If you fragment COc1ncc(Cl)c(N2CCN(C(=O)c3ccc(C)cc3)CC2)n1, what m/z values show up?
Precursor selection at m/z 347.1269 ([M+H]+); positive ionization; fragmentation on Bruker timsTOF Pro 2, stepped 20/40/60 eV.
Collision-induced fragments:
91.0548:458 119.0495:999 188.1073:322 347.1277:698
CCS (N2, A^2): 180.5
